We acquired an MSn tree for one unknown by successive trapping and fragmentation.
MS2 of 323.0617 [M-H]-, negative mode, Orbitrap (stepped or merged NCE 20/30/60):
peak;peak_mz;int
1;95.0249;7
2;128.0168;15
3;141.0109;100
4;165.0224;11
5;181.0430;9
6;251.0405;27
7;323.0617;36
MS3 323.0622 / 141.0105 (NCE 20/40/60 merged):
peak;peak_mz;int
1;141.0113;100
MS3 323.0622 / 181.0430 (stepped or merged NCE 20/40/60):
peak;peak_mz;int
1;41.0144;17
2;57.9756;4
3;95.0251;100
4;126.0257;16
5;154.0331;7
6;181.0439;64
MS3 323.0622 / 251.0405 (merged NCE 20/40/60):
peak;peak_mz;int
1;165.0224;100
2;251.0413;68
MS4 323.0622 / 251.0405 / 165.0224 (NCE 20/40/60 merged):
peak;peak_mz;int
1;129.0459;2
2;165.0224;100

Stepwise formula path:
C15H16ClN2O2S-, minus C8H10N2OS gives C7H6ClO-
C15H16ClN2O2S-, minus C5H6N2OS gives C10H10ClO-
C15H16ClN2O2S-, minus C3H4O2 gives C12H12ClN2S-
Composition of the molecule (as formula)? C15H17ClN2O2S. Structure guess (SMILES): Cc1cc(Cl)ccc1OC(C)C(=O)Nc1nc(C)c(C)s1.
